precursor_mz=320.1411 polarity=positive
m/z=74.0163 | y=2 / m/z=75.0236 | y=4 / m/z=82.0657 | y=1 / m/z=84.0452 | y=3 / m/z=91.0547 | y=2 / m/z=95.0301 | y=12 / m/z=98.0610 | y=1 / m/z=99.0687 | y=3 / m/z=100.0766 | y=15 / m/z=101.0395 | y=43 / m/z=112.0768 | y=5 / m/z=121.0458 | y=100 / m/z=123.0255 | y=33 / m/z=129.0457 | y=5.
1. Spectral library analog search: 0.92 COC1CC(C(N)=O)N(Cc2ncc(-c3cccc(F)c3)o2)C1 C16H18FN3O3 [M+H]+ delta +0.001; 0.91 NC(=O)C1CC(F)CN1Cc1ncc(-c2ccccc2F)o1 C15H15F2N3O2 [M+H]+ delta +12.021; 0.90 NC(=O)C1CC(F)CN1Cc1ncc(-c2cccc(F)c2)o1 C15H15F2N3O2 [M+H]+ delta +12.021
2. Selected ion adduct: [M+H]+
3. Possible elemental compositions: C16H18FN3O3 (+1.9 ppm), C10H19FN7O2P (+5.1 ppm), C14H15F2N7 (-5.9 ppm), C11H24F3N3S2 (-8.0 ppm); 43 CHNOPSFCl formulas within 10 ppm
4. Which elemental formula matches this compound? C16H18FN3O3
5. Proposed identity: (2R,3S)-4-{[5-(4-fluorophenyl)-1,3-oxazol-2-yl]methyl}-2-methylmorpholine-3-carboxamide
6. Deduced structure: c1cc(F)ccc1-c1cnc(CN2CCOC(C)C2C(N)=O)o1
7. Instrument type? Bruker timsTOF Pro 2
8. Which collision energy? 60 eV
9. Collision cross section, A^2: 174.4
